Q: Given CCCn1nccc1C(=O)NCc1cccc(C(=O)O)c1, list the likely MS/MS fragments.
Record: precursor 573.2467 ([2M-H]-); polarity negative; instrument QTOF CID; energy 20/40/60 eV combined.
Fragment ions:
over 30%:
286.1208
5 to 30%:
152.0829, 242.1303
up to 5%:
200.0835
